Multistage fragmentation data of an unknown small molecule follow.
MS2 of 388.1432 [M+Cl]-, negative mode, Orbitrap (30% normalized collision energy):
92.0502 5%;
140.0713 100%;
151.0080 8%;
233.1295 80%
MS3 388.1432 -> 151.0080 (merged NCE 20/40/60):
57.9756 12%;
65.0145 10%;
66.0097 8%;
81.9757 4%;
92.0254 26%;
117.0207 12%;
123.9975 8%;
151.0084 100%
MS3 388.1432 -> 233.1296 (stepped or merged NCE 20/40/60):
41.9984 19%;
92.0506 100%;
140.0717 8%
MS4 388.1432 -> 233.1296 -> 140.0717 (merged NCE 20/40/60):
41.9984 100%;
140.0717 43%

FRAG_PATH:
C20H23ClN3O3- -(C7H6ClNO)-> C13H17N2O2- -(C6H7N)-> C7H10NO2-
{"formula": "C20H23N3O3", "smiles": "O=C(Nc1ccccc1)NC1CCCC(OC(=O)Nc2ccccc2)C1"}
